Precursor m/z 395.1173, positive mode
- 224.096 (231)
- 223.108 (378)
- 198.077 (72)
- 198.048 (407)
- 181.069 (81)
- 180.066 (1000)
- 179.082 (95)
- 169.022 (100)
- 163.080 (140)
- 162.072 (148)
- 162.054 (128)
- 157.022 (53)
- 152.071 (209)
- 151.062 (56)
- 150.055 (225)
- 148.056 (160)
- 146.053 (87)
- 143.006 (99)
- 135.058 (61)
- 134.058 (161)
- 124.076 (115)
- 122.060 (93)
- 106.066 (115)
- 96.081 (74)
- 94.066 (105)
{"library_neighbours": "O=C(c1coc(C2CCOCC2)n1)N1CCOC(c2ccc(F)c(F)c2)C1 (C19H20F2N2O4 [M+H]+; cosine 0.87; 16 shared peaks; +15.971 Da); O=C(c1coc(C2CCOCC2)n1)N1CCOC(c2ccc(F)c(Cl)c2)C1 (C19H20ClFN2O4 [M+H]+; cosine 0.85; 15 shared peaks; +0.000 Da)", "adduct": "[M+H]+", "candidate_formulas": "C19H20ClFN2O4 (+1.2 ppm), C15H18F4N4O2S (+3.5 ppm), C21H19N2O4P (+4.5 ppm), C14H18ClF3N6O2 (-8.0 ppm); 184 CHNOPSFCl formulas within 10 ppm", "formula": "C19H20ClFN2O4", "smiles": "O=C(c1coc(C2CCOCC2)n1)N1CCOC(c2ccc(F)cc2Cl)C1", "instrument": "Bruker timsTOF Pro 2", "collision_energy": "40 eV", "ccs": "193.9"}
